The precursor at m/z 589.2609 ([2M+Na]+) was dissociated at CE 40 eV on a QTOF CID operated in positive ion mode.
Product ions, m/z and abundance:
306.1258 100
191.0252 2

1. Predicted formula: C13H21N3O2S
2. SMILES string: Cc1nc(C(C)NC(=O)N2CCC(CO)CC2)cs1
3. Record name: 4-(hydroxymethyl)-N-[1-(2-methyl-1,3-thiazol-4-yl)ethyl]piperidine-1-carboxamide
